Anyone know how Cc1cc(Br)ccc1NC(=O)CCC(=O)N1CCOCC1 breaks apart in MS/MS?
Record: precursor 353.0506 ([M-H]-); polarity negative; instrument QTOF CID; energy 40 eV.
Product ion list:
(78.9190 98) "Br-"
(183.9758 50) "C7H7BrN-"
(183.9826 6)
(219.9760 40) "C10H7BrN-"
(237.9880 100) "C10H9BrNO-"
(247.9723 6) "C11H7BrNO-"
(265.9834 67) "C11H9BrNO2-"
CCS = 175.2
